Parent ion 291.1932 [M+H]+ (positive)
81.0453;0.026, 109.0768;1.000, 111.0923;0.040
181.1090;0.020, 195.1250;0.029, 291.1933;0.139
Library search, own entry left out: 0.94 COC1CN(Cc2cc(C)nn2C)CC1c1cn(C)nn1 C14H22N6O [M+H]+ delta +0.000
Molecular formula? C14H22N6O
Canonical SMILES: CCn1cncc1CN1CC(OC)C(c2cn(C)nn2)C1
Instrument: Bruker timsTOF Pro 2
CE: 20 eV
Collision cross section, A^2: 169.8
